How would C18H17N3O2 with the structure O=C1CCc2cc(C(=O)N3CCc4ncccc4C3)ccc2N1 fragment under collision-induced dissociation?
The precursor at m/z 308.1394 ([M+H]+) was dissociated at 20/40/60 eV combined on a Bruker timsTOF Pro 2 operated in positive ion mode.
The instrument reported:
# large [> 30 %]
174.0561 [C10H8NO2+] 308.1400 [C18H18N3O2+]
# medium [5–30 %]
91.0554 [C7H7+] 106.0662 [C7H8N+] 117.0582 [C8H7N+] 118.0660 [C8H8N+] 146.0610 [C9H8NO+]
# small [≤ 5 %]
104.0506 [C7H6N+]
